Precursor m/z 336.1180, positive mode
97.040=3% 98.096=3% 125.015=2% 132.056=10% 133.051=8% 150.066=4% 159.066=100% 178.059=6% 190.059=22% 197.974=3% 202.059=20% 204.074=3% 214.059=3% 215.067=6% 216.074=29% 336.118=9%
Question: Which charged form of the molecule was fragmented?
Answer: [M+H]+
Question: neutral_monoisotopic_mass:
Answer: 335.1106
Question: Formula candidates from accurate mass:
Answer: C14H12F3N7 (+0.3 ppm), C10H18ClN7O4 (-0.5 ppm), C15H17N3O6 (-3.0 ppm), C14H23FNO3PS (-3.9 ppm); 31 CHNOPSFCl formulas within 5 ppm
Question: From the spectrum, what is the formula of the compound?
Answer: C14H12F3N7
Question: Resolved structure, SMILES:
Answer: CN(c1nccc(C(F)(F)F)n1)C1CN(c2nccnc2C#N)C1
Question: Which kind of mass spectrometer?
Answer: Orbitrap ID-X
Question: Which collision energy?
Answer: 45% (normalized)
